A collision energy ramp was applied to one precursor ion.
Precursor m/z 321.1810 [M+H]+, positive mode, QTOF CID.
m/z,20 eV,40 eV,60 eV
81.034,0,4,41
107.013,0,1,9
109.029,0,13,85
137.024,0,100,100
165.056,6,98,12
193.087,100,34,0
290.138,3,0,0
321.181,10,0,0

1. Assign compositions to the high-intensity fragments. 193.087 C11H13O3+; 165.056 C9H9O3+; 109.029 C6H5O2+; 81.034 C5H5O+
2. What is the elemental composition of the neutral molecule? C17H24N2O4
3. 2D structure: c1(OCC)cc(C(=O)NC2CCC(=O)N(C)C2)ccc1OCC
